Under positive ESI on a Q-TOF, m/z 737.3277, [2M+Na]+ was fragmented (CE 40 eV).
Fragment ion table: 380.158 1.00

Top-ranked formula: C19H23N3O4. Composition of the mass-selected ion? C38H46N6NaO8+. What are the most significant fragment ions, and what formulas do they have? 380.158 C19H23N3NaO4+.
